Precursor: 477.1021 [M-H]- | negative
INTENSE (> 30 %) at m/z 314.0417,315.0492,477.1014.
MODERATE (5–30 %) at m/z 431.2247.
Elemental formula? C22H22O12. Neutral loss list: C6H10O5 (an anhydrohexose) to 315.0492. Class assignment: Phenylpropanoids and polyketides > Flavonoids > Flavonoid glycosides. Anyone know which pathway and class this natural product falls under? Shikimates and Phenylpropanoids > Flavonoids > Flavonols. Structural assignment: COc1cc(O)c2c(=O)c(OC3OC(CO)C(O)C(O)C3O)c(-c3ccc(O)c(O)c3)oc2c1. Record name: Rhamnetin 3-O-. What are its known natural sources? Oxytropis strobilacea, Oxytropis racemosa. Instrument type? Orbitrap ID-X. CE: NCE 20.
